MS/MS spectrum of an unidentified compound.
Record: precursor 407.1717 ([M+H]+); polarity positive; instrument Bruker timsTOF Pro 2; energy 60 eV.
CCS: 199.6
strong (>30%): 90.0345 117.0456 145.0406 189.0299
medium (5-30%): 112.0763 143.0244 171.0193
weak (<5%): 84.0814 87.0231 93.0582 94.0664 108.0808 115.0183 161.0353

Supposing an [M+H]+ ion, M works out to 407.1717 - 1.0073 = 406.1644 Da.
Got 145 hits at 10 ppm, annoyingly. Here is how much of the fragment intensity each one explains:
C14H24ClFN8O3 +0.1 ppm, 92%
C22H22N4O4 +0.8 ppm, 100%
C15H22N10O2S -0.9 ppm, 100%
C19H23FN4O5 -2.0 ppm, 100%
C18H26F3N2O3P +2.7 ppm, 93%
Tied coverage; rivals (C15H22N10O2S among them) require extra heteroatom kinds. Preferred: C22H22N4O4, +0.8 ppm, RDBE 14.
Which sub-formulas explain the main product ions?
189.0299 C9H5N2O3+, loss of C13H18N2O
171.0193 C9H3N2O2+, loss of C13H20N2O2
145.0406 C8H5N2O+, loss of C14H18N2O3
143.0244 C8H3N2O+, loss of C14H20N2O3
117.0456 C7H5N2+, loss of C15H18N2O4
112.0763 C6H10NO+, loss of C16H13N3O3
90.0345 C6H4N+, loss of C16H19N3O4
84.0814 C5H10N+, loss of C17H13N3O4; tetrahydropyridinium (piperidine type)
Give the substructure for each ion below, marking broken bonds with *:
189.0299 *C(=O)c1ccc2[nH]nc(C(=O)O)c2c1
171.0193 *C(=O)c1ccc2[nH]nc(C(*)=O)c2c1
117.0456 *c1ccc2[nH]nc(*)c2c1
90.0345 *N(*)c1ccccc1
Spectrum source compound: CN(C(=O)C1CCN(C(=O)c2ccc3[nH]nc(C(=O)O)c3c2)CC1)c1ccccc1, C22H22N4O4.
